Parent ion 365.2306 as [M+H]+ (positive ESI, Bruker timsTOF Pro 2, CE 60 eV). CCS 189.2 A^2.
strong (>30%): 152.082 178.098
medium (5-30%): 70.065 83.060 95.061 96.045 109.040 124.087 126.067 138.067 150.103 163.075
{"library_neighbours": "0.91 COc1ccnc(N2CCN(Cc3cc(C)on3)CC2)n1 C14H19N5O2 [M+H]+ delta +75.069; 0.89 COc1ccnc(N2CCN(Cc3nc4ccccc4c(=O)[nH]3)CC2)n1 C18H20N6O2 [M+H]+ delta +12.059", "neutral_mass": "364.2223", "formula": "C17H28N6O3", "fragments": "178.098 C9H12N3O+; 152.082 C7H10N3O+; 109.040 C5H5N2O+", "smiles": "COc1ccnc(N2CCN(C(C)C(=O)NC(=O)NC(C)(C)C)CC2)n1"}
